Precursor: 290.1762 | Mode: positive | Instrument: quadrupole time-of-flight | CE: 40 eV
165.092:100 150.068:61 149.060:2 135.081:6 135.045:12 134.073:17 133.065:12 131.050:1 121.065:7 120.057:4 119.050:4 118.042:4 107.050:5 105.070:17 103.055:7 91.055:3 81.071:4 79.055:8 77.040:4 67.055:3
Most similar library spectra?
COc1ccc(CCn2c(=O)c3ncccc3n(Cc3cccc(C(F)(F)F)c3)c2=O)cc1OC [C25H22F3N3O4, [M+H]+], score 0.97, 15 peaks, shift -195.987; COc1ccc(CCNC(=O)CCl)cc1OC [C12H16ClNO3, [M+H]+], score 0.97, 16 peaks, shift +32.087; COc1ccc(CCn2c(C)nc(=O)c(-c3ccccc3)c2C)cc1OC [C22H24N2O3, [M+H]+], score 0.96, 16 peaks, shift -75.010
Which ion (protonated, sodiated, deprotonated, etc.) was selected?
[M+H]+
Formula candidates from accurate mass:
C17H23NO3 (+3.9 ppm), C7H21F2N7O3 (+5.3 ppm), C10H20FN7O2 (+9.2 ppm); 12 CHNOPSFCl formulas within 10 ppm
What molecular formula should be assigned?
C17H23NO3
Precursor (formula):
C17H24NO3+
Write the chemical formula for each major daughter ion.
165.092 C10H13O2+; 150.068 C9H10O2+; 105.070 C8H9+
Predicted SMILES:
COc1ccc(CCNC(=O)CC2C=CCC2)cc1OC
